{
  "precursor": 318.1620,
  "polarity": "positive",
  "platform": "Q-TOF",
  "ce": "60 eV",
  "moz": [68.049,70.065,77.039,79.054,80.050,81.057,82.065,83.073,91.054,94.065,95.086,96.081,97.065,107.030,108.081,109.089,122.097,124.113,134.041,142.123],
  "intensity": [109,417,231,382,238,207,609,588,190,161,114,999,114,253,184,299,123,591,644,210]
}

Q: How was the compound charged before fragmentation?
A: [M+H]+
Q: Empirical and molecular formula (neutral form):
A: C17H20FN3O2
Q: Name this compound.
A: N-[(5-cyano-2-fluorophenyl)methyl]-2-(oxolan-2-yl)pyrrolidine-1-carboxamide
Q: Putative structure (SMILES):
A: N#Cc1ccc(F)c(CNC(=O)N2CCCC2C2CCCO2)c1
